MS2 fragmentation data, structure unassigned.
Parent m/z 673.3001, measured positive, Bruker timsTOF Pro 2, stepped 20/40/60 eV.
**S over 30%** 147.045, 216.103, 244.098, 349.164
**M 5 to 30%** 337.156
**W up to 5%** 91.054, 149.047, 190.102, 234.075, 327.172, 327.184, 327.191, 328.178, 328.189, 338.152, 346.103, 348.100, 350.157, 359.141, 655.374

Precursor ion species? [2M+H]+. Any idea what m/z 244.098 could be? C14H14NO3+. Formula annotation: C20H20N2O3. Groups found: amide, benzene ring, pyrrolidine. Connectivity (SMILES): O=C(Nc1ccccc1)C1CCCN1C(=O)c1ccc2c(c1)CCO2.
